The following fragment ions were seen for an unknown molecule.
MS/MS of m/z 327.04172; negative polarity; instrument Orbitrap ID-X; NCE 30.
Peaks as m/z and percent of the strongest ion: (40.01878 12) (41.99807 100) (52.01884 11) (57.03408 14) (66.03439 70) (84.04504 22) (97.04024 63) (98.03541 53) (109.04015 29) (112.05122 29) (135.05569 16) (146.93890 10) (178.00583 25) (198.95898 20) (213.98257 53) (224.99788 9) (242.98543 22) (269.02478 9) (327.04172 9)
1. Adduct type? [M-H]-
2. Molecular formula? C13H14Cl2N4O2
3. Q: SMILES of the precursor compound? CC(NC(=O)Cn1cc(CO)nn1)c1ccc(Cl)cc1Cl
